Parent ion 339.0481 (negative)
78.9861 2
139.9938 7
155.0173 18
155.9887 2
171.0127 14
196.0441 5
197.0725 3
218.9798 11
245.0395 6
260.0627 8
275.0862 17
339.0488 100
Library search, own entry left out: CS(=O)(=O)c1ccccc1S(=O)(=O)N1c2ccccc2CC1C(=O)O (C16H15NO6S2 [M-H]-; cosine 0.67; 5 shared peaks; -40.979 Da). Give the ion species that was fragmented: [M-H]-. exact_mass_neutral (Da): 340.0551. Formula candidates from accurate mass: C14H16N2O4S2 (+0.7 ppm), C16H10FN4O2P (+8.3 ppm), C14H17ClN4S2 (-8.6 ppm); 119 CHNOPSFCl formulas within 10 ppm. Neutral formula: C14H16N2O4S2. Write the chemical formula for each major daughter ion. 260.0627 C13H12N2O2S-; 218.9798 C7H7O4S2-; 155.0173 C7H7O2S-. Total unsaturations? 8. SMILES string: CC(NS(=O)(=O)c1ccc(S(C)(=O)=O)cc1)c1cccnc1. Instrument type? Bruker timsTOF Pro 2. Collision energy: stepped 20/40/60 eV. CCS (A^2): 172.6.
